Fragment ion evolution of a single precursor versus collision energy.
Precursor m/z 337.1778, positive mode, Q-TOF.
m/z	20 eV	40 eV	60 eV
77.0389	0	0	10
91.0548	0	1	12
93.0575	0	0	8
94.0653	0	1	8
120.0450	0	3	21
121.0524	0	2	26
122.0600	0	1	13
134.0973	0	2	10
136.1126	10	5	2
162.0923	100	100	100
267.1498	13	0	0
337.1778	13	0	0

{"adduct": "[M+H]+", "fragments": "267.1498 C17H19N2O+, 162.0923 C10H12NO+, 134.0973 C9H12N+, 122.0600 C7H8NO+, 120.0450 C7H6NO+, 91.0548 C7H7+", "formula": "C18H20N6O", "name": "1-cyclopropyl-2,5-dimethyl-N-{4-[(1H-1,2,3,4-tetrazol-5-yl)methyl]phenyl}-1H-pyrrole-3-carboxamide", "smiles": "Cc1c(C(=O)Nc2ccc(Cc3nnn[nH]3)cc2)cc(C)n1C1CC1"}
